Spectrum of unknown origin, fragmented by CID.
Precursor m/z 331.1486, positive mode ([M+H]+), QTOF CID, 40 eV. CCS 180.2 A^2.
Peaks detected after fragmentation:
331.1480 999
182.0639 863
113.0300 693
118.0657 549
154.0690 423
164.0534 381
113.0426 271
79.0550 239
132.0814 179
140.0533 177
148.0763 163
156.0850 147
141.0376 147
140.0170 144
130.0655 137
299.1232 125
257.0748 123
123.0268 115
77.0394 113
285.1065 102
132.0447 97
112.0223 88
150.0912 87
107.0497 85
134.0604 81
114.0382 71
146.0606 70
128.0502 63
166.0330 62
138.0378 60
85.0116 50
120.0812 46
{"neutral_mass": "330.1402", "fragments": "182.0639 C9H12NOS+, 164.0534 C9H10NS+, 154.0690 C8H12NS+, 118.0657 C8H8N+, 113.0300 C5H7NS+", "formula": "C18H22N2O2S", "groups": "amide, alcohol, benzene ring, thiazole", "smiles": "Cc1nc(CC(C)C)c(C(=O)N2CC(CO)c3ccccc32)s1"}
